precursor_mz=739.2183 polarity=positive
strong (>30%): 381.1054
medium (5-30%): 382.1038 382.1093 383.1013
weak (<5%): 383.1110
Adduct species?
[2M+Na]+
Q: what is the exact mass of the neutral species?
358.1151
Candidate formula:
C19H19FN2O2S
Assign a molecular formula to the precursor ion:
C38H38F2N4NaO4S2+
MS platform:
Bruker timsTOF Pro 2
CE:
20 eV
CCS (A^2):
267.3
